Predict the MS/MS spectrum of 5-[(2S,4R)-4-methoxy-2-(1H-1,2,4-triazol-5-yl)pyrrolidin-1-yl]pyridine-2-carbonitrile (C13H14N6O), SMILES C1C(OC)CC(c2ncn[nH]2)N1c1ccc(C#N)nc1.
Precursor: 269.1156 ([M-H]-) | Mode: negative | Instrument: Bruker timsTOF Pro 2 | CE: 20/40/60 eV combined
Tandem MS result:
106.041,18 | 108.057,8 | 118.041,100 | 123.043,12 | 138.067,39 | 237.090,61 | 269.116,98
Ion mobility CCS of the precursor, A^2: 163.4
